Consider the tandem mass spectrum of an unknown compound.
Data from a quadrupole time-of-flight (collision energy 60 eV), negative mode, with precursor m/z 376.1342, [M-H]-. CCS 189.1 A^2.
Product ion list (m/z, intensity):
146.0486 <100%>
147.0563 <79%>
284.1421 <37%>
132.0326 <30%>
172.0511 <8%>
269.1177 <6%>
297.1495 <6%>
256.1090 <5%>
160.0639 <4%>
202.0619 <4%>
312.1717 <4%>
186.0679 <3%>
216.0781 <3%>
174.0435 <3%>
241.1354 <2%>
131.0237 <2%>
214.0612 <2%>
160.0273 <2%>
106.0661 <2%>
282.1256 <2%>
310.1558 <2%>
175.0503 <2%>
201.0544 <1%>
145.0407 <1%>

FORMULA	C18H23N3O4S
SMILES	Cn1c(=O)[nH]c2ccc(C(=O)N3CCS(=O)(=O)C4(CCCCC4)C3)cc21
